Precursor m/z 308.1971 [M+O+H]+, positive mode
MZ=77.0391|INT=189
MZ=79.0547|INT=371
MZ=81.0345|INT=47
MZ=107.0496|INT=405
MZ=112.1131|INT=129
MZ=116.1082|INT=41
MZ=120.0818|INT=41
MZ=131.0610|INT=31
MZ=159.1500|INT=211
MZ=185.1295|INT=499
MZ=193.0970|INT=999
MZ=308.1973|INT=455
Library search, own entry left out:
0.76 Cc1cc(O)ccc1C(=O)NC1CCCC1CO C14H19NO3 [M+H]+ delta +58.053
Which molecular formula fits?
C16H25N3O2
Assign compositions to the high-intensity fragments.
193.0970 C10H13N2O2+, 112.1131 C7H14N+, 107.0496 C7H7O+, 79.0547 C6H7+, 77.0391 C6H5+
Resolved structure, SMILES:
CC1(C)CCN(CCNC(=O)NC2CC2c2ccco2)C1
Instrument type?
Bruker timsTOF Pro 2
CE:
stepped 20/40/60 eV
CCS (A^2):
175.1
